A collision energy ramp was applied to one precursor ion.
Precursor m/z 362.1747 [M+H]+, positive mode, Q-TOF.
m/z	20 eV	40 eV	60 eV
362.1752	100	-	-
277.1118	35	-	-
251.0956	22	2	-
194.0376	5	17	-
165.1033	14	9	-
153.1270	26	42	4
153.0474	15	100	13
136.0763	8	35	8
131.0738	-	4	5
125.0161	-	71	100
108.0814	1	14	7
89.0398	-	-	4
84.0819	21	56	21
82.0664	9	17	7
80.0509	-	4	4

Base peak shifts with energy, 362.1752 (C18H25ClN5O+) first, then 125.0161 (C7H6Cl+) at the top of the ramp.
Top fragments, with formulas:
194.0376 C10H9ClNO+; 153.0474 C9H10Cl+; 125.0161 C7H6Cl+; 84.0819 C5H10N+; 82.0664 C5H8N+
Formula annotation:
C18H24ClN5O
Annotation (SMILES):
c1ccc(Cl)cc1C(C)(C)NC(=O)c1nnn(C2CCNCC2)c1C
